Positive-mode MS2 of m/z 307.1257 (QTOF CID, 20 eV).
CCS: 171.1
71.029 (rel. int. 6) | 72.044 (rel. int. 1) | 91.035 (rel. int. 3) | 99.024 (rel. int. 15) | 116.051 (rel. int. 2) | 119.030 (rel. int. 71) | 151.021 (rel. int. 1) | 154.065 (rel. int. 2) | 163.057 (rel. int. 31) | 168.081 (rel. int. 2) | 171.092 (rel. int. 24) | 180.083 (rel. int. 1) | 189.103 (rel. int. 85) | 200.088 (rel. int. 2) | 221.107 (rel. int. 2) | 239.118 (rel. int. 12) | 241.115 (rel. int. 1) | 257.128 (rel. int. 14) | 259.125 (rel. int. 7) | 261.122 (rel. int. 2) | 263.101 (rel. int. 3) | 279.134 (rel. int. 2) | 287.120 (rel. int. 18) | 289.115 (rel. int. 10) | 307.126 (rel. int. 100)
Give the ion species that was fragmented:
[M+H]+
Candidate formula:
C16H16F2N2O2
The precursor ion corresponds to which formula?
C16H17F2N2O2+
Assigned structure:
CC1C(C(=O)N2CCOC(c3cccc(C#N)c3)C2)C1(F)F
Chemical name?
3-[4-(2,2-difluoro-3-methylcyclopropanecarbonyl)morpholin-2-yl]benzonitrile
